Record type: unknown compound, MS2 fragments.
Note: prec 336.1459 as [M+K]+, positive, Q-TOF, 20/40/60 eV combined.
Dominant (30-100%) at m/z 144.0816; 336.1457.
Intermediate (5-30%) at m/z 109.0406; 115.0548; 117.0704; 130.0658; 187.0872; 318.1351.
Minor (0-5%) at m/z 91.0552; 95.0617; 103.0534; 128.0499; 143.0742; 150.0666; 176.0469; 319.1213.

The [M+K]+ assignment implies a neutral mass of 336.1459 - 38.9632 = 297.1827 Da.
Entry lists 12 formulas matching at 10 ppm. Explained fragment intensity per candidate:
C11H20FN9 +0.6 ppm, 73%
C8H21F2N9O -3.3 ppm, 84%
C18H23N3O -4.6 ppm, 92%
C13H23N5O3 +8.9 ppm, 27%
Best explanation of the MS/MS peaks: C18H23N3O (-4.6 ppm, RDBE 9).
Annotated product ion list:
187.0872 C11H11N2O+, loss of C7H12KN
144.0816 C10H10N+, loss of C8H13KN2O
143.0742 C10H9N+, loss of C8H14KN2O
130.0658 C9H8N+, loss of C9H15KN2O
128.0499 C9H6N+, loss of C9H17KN2O
Result: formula C18H23N3O, SMILES CNCC1CCCN(C(=O)c2cccc3ccc(C)nc23)C1
